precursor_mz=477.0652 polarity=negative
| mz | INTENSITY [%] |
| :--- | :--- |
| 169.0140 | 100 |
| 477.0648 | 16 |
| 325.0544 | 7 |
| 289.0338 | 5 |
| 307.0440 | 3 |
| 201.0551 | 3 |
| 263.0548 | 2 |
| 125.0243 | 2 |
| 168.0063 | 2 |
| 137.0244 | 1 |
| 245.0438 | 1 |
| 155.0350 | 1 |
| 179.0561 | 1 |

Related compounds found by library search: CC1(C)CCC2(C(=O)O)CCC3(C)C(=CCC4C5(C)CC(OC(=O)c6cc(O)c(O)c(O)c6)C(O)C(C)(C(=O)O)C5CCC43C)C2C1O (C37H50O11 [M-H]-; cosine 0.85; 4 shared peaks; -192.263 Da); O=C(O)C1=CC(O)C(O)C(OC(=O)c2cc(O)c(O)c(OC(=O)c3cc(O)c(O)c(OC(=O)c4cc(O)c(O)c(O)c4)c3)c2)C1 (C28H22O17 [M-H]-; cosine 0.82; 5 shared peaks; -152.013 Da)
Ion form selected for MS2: [M-H]-
What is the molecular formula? C21H18O13
What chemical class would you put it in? Benzenoids > Benzene and substituted derivatives > Benzoic acids and derivatives
Write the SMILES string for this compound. O=C(O)C1=CC(O)C(OC(=O)c2cc(O)c(O)c(O)c2)C(OC(=O)c2cc(O)c(O)c(O)c2)C1
Proposed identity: 3,4-Di-o-galloylshikimicacid
Which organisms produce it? Castanopsis sieboldii, Castanopsis cuspidata
Instrument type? Orbitrap ID-X
Which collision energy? 20% (normalized)
